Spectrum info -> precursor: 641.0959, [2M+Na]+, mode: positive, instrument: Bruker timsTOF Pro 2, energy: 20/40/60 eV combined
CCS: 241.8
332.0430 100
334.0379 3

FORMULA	C11H11N5O4S
